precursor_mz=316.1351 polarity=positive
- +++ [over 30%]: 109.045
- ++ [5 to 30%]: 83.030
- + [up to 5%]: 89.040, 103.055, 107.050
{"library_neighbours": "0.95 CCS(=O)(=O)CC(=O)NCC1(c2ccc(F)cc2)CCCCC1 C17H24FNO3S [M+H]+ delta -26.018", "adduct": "[M+H]+", "formula": "C18H18FNO3", "fragments": "109.045 C7H6F+", "diagnostic_ions": "109.045 = fluorobenzyl", "groups": "carboxylic acid; amide; benzene ring; aryl fluoride", "smiles": "CN(Cc1ccccc1F)C(=O)CCc1ccc(C(=O)O)cc1", "instrument": "Bruker timsTOF Pro 2", "collision_energy": "60 eV", "ccs": "172.7"}
